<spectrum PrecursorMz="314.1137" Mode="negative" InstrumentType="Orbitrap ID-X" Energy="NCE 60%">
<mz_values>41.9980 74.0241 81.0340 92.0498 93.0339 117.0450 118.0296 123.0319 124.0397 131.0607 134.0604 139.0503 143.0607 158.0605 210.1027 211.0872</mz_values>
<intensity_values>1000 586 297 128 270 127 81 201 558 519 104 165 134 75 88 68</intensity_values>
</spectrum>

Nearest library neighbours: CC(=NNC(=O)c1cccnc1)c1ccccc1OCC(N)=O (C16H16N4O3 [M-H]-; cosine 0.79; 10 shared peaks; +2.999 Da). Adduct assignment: [M-H]-. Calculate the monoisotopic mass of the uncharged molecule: 315.1219. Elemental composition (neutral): C16H17N3O4. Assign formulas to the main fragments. 143.0607 C9H7N2-, 131.0607 C8H7N2-, 124.0397 C6H6NO2-, 123.0319 C6H5NO2-, 93.0339 C6H5O-, 81.0340 C5H5O-, 74.0241 C2H4NO2-, 41.9980 CNO-. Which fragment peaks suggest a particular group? 41.9980 = cyanate. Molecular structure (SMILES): O=C(N)COc1ccccc1C(C)=NNC(=O)c1ccoc1C.
